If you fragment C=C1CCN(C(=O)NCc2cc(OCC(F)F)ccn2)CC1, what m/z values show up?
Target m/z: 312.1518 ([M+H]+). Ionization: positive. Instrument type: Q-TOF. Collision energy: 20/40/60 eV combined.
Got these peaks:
<mz>80.0506 92.0502 98.0973 108.0449 172.0581 190.0680 215.0634 312.1520</mz>
<ab>0.03 0.02 0.06 0.13 0.62 0.06 1.00 0.02</ab>
